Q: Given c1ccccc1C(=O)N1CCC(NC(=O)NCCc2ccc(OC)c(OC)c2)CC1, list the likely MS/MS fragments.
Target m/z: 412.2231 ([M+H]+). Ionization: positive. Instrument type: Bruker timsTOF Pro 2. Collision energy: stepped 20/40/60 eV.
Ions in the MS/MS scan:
above 30% of base peak: m/z 412.223 [C23H30N3O4+] 231.113 [C13H15N2O2+] 205.134 [C12H17N2O+] 188.108 [C12H14NO+] 165.092 [C10H13O2+] 105.034 [C7H5O+]
5-30%: m/z 182.118 [C10H16NO2+] 150.068 [C7H8N3O+]
Ion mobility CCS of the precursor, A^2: 189.4
